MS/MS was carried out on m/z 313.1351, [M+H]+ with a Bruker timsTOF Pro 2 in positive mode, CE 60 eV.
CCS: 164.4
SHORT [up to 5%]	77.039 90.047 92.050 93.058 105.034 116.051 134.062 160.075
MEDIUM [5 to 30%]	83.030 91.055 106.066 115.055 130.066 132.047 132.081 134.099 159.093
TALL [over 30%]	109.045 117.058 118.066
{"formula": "C18H17FN2O2", "groups": "amide; lactam; benzene ring; aryl fluoride", "smiles": "CC1CN(C(=O)Cc2ccc(F)cc2)c2ccccc2C(=O)N1"}
